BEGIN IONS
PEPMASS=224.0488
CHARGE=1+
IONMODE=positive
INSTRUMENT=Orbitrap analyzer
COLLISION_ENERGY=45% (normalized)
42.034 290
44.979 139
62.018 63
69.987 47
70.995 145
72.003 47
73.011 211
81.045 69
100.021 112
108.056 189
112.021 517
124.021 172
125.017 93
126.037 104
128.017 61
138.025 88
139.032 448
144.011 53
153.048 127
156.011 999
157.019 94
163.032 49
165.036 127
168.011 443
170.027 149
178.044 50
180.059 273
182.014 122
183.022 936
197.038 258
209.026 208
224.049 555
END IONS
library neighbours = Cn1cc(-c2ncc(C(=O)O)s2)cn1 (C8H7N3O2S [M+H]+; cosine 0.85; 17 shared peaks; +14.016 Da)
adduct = [M+H]+
neutral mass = 223.0415
formula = C9H9N3O2S
fragments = 209.026 C8H7N3O2S+, 180.059 C8H10N3S+, 165.036 C7H7N3S+
neutral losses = CH3 (a methyl radical) to 209.026; CO2 (carbon dioxide) to 180.059
rdbe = 7
smiles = Cc1nc(-c2cnn(C)c2)sc1C(=O)O
